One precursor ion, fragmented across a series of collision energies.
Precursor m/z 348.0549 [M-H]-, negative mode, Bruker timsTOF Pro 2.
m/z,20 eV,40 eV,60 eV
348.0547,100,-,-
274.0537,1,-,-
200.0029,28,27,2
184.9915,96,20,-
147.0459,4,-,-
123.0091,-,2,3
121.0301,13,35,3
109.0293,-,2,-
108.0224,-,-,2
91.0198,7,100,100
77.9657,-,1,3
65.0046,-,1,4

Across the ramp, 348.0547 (C16H14NO6S-) is the base peak at the low end and 91.0198 (C6H3O-) at the high end.
FORMULA: C16H15NO6S
SMILES: O=C(O)C(Cc1ccccc1)NS(=O)(=O)c1cccc2c1OCO2
